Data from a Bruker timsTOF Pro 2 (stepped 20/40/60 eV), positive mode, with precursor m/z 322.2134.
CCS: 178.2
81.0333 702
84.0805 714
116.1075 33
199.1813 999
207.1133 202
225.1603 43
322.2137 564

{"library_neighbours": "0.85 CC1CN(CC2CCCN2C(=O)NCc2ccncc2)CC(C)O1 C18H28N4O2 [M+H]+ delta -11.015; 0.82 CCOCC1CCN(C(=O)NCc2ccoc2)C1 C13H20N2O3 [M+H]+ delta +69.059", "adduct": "[M+H]+", "candidate_formulas": "C17H27N3O3 (+2.7 ppm), C16H32ClNO3 (-3.0 ppm), C11H28N7O2P (+6.0 ppm); 15 CHNOPSFCl formulas within 10 ppm", "formula": "C17H27N3O3", "fragments": "225.1603 C12H21N2O2+, 207.1133 C11H15N2O2+, 199.1813 C11H23N2O+, 116.1075 C6H14NO+, 84.0805 C5H10N+, 81.0333 C5H5O+", "smiles": "CC1CN(CC2CCCN2C(=O)NCc2ccco2)CC(C)O1", "name": "2-[(2,6-dimethylmorpholin-4-yl)methyl]-N-[(furan-2-yl)methyl]pyrrolidine-1-carboxamide"}
